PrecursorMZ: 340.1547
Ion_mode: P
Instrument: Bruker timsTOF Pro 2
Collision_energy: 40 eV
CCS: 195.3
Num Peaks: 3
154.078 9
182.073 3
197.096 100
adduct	[M+H]+
formula	C20H21NO4
groups	carboxylic acid; amide; methoxy; benzene ring
smiles	C(NC(=O)C1CC(C(=O)O)C1)c1ccc(-c2cccc(OC)c2)cc1
name	(1s,3s)-3-[({3'-methoxy-[1,1'-biphenyl]-4-yl}methyl)carbamoyl]cyclobutane-1-carboxylic acid
